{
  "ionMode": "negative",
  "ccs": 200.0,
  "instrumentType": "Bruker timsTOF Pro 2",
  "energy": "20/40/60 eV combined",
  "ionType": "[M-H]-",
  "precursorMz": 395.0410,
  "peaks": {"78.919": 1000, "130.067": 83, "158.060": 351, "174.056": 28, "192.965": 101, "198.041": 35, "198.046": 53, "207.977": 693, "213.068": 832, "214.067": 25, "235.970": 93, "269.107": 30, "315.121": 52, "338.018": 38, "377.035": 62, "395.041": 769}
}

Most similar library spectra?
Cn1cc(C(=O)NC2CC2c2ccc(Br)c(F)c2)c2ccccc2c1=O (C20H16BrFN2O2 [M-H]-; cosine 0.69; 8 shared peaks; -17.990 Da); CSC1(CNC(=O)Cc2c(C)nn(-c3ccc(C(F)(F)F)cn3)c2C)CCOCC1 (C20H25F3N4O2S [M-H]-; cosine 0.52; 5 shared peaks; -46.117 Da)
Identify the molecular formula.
C20H17BrN2O2
Note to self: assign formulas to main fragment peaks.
213.068 C12H9N2O2-; 207.977 C9H7BrN-; 78.919 Br-
Can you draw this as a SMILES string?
Cn1cc(C(=O)NC2CC2c2ccccc2Br)c2ccccc2c1=O
Title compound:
N-[(1R,2S)-2-(2-bromophenyl)cyclopropyl]-2-methyl-1-oxo-1,2-dihydroisoquinoline-4-carboxamide
